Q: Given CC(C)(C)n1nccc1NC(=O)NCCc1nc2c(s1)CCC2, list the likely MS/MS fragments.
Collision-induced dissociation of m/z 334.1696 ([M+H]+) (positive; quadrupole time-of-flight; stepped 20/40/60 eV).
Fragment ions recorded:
strong (>30%): 169.0803 [C8H13N2S+] 110.0354 [C4H4N3O+] 140.0532 [C7H10NS+] 152.0533 [C8H10NS+]
medium (5-30%): 195.0593 [C9H11N2OS+] 166.0981 [C8H12N3O+] 278.1079 [C12H16N5OS+] 99.0267 82.0407 [C3H4N3+]
weak (<5%): 84.0563 [C3H6N3+] 139.0453 [C7H9NS+]
